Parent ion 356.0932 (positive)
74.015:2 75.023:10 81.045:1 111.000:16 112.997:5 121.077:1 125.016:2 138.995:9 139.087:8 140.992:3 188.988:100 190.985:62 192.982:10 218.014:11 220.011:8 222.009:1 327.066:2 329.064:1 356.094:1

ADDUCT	[M+H]+
FORMULA	C16H19Cl2N3O2
FRAGMENTS	218.014 C9H10Cl2NO+, 188.988 C8H7Cl2O+, 111.000 C6H4Cl+
GROUPS	methoxy, secondary amine, benzene ring, pyrazole, aryl chloride
SMILES	COc1cc(Cl)c(CNCC2CCOC2c2cn[nH]c2)cc1Cl
INSTRUMENT	Bruker timsTOF Pro 2
COLLISION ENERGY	20/40/60 eV combined
CCS	182.7
